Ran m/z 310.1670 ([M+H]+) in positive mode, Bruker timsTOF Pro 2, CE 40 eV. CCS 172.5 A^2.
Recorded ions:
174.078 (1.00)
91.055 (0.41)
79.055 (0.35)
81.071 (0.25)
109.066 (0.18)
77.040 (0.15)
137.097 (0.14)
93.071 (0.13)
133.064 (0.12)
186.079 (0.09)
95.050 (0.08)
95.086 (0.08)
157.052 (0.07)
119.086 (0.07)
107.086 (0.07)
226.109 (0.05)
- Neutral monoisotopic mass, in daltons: 309.1590
- What's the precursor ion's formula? C17H20N5O+
- State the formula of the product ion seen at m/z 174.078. C8H8N5+
- For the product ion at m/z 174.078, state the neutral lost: C9H12O
- Which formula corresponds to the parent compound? C17H19N5O
- Can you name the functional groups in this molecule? pyrimidine
- Elucidated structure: c1(-c2cnccn2)ccnc(NC2C3CCOC3C23CCC3)n1
